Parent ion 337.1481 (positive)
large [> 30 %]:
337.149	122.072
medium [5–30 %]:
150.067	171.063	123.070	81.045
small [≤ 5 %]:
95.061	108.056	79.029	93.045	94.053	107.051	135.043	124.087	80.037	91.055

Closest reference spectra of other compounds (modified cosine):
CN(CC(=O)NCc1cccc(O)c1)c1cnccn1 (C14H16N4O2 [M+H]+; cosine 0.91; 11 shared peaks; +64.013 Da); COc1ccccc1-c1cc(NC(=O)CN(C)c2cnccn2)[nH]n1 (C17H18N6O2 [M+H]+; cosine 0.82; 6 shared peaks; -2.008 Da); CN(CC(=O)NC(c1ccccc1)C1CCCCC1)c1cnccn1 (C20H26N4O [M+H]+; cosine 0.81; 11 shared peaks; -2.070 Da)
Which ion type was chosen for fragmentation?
[M+H]+
Which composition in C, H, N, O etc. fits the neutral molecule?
C16H18F2N4O2
Write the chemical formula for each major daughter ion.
171.063 C9H9F2O+, 81.045 C4H5N2+
Seeing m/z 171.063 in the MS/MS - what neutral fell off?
C7H10N4O
Total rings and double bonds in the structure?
9
Structure, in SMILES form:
CN(CC(=O)NCc1cccc(OCC(F)F)c1)c1cnccn1
What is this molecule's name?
N-{[3-(2,2-difluoroethoxy)phenyl]methyl}-2-[methyl(pyrazin-2-yl)amino]acetamide
Instrument:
Bruker timsTOF Pro 2
Energy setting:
stepped 20/40/60 eV
Collision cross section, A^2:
168.2
